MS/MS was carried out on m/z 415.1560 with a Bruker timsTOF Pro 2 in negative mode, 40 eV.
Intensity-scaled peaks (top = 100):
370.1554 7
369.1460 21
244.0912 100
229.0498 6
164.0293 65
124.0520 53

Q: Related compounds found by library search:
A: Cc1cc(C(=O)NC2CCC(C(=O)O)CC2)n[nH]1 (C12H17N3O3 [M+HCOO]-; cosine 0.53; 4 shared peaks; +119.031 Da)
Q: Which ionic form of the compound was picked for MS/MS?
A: [M+HCOO]-
Q: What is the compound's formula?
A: C18H22N6OS
Q: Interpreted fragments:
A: 370.1554 C18H22N6OS-, 244.0912 C13H14N3S-, 164.0293 C7H6N3S-, 124.0520 C5H6N3O-
Q: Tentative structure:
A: Cc1csc2ncnc(N3CCC(CNC(=O)c4cnn(C)c4)CC3)c12
